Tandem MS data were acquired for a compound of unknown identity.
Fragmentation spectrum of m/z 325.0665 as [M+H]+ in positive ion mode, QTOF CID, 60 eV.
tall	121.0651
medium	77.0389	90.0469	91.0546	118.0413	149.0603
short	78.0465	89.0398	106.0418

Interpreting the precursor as [M+H]+ gives M = 325.0665 - 1.0073, i.e. 324.0592 Da.
Formula: C14H13FN2O4S, +3.8 ppm, RDBE 9 (one of 98 candidates at 10 ppm).
Formulas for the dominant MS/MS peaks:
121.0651 C8H9O+, loss of C6H5FN2O3S
118.0413 C8H6O+, loss of C6H8FN2O3S
106.0418 C7H6O+, loss of C7H8FN2O3S
91.0546 C7H7+, loss of C7H7FN2O4S; benzyl/tropylium
90.0469 C7H6+, loss of C7H8FN2O4S
78.0465 C6H6+, loss of C8H8FN2O4S
77.0389 C6H5+, loss of C8H9FN2O4S; phenyl
Substructures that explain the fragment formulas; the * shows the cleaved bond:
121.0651 *Cc1ccc(C(*)=O)cc1
118.0413 *Cc1ccc(C(*)=O)cc1
106.0418 *C(=O)c1ccc(*)cc1
91.0546 *Cc1ccc(*)cc1
The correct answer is methyl 4-{[(3-fluoropyridin-2-yl)sulfamoyl]methyl}benzoate, C14H13FN2O4S, SMILES COC(=O)c1ccc(CS(=O)(=O)Nc2ncccc2F)cc1.
